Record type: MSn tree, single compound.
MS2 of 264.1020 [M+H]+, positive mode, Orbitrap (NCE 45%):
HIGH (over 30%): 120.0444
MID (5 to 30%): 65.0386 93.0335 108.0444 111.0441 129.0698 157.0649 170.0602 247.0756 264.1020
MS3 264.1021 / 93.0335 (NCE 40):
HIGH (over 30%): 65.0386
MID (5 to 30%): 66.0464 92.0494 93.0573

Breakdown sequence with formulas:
C17H14NO2+, minus C11H9NO gives C6H5O+
formula	C17H13NO2
class	Benzenoids > Naphthalenes > Naphthols and derivatives
smiles	c1cc(O)c(C=Nc2ccccc2O)c2ccccc12
name	HAMNO
